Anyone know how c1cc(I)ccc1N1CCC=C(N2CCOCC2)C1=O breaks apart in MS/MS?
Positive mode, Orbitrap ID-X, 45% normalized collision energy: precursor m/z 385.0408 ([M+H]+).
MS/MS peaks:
82.065|493 C5H8N+; 94.065|155 C6H8N+; 96.081|208 C6H10N+; 110.060|347 C6H8NO+; 140.107|121 C8H14NO+; 171.092|906 C11H11N2+; 173.083|150 C11H11NO+; 186.115|237 C12H14N2+; 231.962|205 C7H7IN+; 313.020|999 C12H14IN2+; 341.014|939 C13H14IN2O+; 385.041|479 C15H18IN2O2+
